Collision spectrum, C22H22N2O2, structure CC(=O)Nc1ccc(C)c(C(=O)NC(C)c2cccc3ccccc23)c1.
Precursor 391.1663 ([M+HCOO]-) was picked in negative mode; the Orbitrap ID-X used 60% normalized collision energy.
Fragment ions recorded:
strong (>30%): 44.9978
medium (5-30%): 148.0764 [C9H10NO-] 106.0659 [C7H8N-]
